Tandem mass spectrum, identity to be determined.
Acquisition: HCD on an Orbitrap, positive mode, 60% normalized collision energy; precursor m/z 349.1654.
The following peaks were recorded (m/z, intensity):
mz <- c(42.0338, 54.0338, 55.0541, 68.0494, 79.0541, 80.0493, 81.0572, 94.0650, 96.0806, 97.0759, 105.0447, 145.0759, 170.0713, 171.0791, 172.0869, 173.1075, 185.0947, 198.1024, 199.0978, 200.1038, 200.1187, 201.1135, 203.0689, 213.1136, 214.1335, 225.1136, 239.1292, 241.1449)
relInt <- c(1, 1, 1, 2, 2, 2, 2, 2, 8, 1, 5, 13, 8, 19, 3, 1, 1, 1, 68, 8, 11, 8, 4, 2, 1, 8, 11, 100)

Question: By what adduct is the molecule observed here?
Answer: [M+H]+
Question: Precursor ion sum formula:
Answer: C20H21N4O2+
Question: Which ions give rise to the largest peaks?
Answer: 241.1449 C14H17N4+; 239.1292 C14H15N4+; 199.0978 C11H11N4+; 171.0791 C10H9N3+; 145.0759 C9H9N2+
Question: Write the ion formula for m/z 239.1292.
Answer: C14H15N4+
Question: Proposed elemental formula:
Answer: C20H20N4O2
Question: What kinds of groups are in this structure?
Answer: aniline nitrogen, benzene ring, pyridine, pyrimidine
Question: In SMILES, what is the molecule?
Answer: Cc1cc(N(C)CC2COc3ccccc3O2)nc(-c2cccnc2)n1
